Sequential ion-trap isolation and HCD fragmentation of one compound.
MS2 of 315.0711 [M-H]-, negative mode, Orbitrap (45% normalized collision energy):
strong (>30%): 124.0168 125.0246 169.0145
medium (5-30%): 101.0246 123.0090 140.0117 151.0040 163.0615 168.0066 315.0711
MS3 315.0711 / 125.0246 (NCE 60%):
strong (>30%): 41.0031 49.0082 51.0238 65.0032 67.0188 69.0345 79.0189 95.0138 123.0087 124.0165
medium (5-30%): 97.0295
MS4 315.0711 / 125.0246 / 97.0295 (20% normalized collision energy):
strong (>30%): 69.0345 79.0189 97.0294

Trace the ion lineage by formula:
C13H15O9-, minus C7H10O6 gives C6H5O3-, minus CO gives C5H5O2-
Q: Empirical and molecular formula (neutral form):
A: C13H16O9
Q: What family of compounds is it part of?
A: Benzoic acids and derivatives
Q: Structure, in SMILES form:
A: O=C(OC1COC(CO)C(O)C1O)c1cc(O)c(O)c(O)c1
Q: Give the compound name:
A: Ginnalin C
Q: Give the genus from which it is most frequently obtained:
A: Acer
